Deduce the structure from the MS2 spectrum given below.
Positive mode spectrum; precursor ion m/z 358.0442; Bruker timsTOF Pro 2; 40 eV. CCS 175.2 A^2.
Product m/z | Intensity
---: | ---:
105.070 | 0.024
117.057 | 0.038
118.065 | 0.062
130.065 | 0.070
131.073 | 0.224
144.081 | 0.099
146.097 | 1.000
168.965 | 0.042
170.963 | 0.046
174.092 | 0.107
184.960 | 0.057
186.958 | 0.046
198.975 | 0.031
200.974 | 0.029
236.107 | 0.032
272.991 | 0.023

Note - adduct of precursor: [M+H-H2O]+
Neutral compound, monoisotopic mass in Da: 375.0470
Calculated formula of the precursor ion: C18H17BrNO2+
Determine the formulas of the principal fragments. 174.092 C11H12NO+; 146.097 C10H12N+; 131.073 C9H9N+
Formula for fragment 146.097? C10H12N+
What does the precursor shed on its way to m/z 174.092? C7H5BrO
Best-fit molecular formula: C18H18BrNO3
What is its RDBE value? 10
Which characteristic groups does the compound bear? amide; alcohol; benzene ring; aryl bromide
Top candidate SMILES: CC1Cc2ccccc2N1C(=O)COc1ccc(Br)cc1CO
